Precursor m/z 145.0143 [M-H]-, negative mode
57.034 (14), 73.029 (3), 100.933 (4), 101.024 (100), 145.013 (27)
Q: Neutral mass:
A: 146.0215
Q: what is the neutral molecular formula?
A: C5H6O5
Q: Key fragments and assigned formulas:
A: 101.024 C4H5O3-; 57.034 C3H5O-
Q: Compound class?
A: Organic acids and derivatives > Keto acids and derivatives
Q: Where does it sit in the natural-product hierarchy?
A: Fatty acids / Fatty Acids and Conjugates
Q: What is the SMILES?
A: O=C(O)CCC(=O)C(=O)O
Q: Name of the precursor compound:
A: 2-ketoglutaric acid
Q: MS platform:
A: Orbitrap ID-X
Q: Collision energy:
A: NCE 15%
